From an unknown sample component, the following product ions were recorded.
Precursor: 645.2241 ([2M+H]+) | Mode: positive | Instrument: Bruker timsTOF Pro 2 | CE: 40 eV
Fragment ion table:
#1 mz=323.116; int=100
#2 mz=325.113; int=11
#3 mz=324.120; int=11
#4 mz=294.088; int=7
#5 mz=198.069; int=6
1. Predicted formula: C16H19ClN2O3
2. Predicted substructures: amide; lactam; benzene ring; morpholine; aryl chloride
3. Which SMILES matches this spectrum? O=C1CCC(C(=O)N2CCOC(c3ccc(Cl)cc3)C2)CN1
4. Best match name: 5-[(2S)-2-(4-chlorophenyl)morpholine-4-carbonyl]piperidin-2-one
